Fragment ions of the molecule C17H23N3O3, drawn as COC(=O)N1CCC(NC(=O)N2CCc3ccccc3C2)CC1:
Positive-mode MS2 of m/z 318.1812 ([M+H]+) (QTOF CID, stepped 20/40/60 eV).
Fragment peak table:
134.0970 (100, C9H12N+), 160.0760 (89, C10H10NO+), 142.0654 (84, C10H8N+), 115.0544 (32, C9H7+), 117.0700 (22, C9H9+), 116.0496 (9, C8H6N+), 105.0705 (9, C8H9+), 140.0503 (7, C10H6N+), 91.0542 (7, C7H7+), 286.1561 (7, C16H20N3O2+), 318.1811 (5, C17H24N3O3+), 185.0920 (5, C8H13N2O3+), 117.0583 (3, C8H7N+)
Collision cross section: 176.2
